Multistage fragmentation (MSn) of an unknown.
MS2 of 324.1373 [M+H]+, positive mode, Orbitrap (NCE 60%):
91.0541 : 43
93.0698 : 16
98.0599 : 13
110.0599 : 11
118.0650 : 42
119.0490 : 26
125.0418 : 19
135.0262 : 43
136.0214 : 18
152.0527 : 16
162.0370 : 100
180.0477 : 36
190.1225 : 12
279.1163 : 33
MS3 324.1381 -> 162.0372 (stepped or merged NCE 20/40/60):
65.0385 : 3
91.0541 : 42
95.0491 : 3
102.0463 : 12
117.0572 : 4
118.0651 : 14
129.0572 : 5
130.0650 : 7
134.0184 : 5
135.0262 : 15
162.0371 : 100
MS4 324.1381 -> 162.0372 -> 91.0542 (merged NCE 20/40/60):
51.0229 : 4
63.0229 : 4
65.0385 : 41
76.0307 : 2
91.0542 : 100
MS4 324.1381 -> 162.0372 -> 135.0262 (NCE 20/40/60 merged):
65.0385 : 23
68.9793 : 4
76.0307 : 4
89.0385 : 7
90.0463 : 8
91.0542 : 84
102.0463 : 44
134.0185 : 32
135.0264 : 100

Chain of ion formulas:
C15H22N3O3S+ -(C6H14N2O3)-> C9H8NS+ -(CHN)-> C8H7S+
Formula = C15H21N3O3S
Smiles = NC(=O)C1(O)CCN(C(=O)c2scnc2C2CCCC2)CC1
